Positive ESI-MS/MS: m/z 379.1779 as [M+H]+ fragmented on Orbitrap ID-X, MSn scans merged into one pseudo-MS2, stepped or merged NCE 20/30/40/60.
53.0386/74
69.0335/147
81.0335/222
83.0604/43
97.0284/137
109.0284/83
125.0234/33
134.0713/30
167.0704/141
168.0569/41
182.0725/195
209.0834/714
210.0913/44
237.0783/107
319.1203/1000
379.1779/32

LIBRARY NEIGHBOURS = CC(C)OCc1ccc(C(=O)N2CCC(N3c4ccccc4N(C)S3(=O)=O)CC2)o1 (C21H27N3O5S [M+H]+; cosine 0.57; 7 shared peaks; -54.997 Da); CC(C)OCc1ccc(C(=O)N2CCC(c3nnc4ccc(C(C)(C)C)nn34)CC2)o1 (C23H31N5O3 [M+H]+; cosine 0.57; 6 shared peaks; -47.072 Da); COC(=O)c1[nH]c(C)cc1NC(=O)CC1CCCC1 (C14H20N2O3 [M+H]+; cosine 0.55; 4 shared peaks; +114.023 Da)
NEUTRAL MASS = 378.1703
CANDIDATE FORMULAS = C18H23FN4O4 (+0.8 ppm), C13H24ClFN8O2 (+3.0 ppm), C11H20F2N10O3 (+4.8 ppm); 41 CHNOPSFCl formulas within 5 ppm
FORMULA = C18H23FN4O4
FRAGMENTS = 319.1203 C15H16FN4O3+, 237.0783 C10H10FN4O2+, 209.0834 C9H10FN4O+, 182.0725 C8H9FN3O+, 167.0704 C9H11O3+, 97.0284 C5H5O2+, 81.0335 C5H5O+, 69.0335 C4H5O+
SMILES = Cc1nc(N2CCN(C(=O)c3ccc(COC(C)C)o3)CC2)[nH]c(=O)c1F
